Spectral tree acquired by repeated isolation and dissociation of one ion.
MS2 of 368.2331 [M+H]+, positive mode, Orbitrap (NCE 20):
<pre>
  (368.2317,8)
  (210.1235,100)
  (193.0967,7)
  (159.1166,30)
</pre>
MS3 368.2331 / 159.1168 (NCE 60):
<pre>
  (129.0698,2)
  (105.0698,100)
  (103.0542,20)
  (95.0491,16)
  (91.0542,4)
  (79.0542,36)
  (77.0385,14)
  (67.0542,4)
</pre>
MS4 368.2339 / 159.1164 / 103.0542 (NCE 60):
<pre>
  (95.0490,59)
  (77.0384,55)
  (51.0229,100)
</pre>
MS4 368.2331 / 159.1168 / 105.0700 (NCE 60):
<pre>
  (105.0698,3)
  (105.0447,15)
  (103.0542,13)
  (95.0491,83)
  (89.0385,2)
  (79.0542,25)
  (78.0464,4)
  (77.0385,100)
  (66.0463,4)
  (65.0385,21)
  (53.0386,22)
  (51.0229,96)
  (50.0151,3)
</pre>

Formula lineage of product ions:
C22H30N3O2+, minus C10H15N3O2 gives C12H15+, minus C4H8 gives C8H7+
C22H30N3O2+, minus C10H15N3O2 gives C12H15+, minus C4H6 gives C8H9+
Candidate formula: C22H29N3O2
Predicted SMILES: CCn1ccnc1C1OCCC1C(=O)NC1(c2cccc(C)c2)CCCC1
